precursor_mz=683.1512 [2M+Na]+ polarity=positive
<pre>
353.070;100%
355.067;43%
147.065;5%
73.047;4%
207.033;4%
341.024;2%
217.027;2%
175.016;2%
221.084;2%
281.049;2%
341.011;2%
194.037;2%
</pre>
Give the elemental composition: C14H19ClN2O3S. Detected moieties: amide, sulfonamide, benzene ring, aryl chloride. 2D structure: CCN(CC)S(=O)(=O)CC(=O)N1CCc2ccc(Cl)cc21. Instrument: Bruker timsTOF Pro 2. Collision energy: 60 eV. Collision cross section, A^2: 240.0.
